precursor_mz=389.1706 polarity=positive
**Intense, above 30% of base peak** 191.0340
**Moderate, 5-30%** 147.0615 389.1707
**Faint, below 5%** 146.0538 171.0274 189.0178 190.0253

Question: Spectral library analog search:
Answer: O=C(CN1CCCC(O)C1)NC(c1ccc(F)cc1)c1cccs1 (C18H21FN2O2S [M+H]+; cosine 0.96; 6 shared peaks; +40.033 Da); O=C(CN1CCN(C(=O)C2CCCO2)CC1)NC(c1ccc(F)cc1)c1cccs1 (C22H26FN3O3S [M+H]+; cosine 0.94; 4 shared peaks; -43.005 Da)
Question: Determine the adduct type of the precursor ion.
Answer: [M+H]+
Question: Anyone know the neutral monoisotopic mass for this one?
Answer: 388.1621
Question: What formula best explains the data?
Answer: C21H25FN2O2S
Question: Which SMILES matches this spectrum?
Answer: O=C(CN1CCOC2CCCCC21)NC(c1ccc(F)cc1)c1cccs1
Question: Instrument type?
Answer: Bruker timsTOF Pro 2
Question: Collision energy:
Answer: stepped 20/40/60 eV
Question: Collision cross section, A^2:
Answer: 195.9
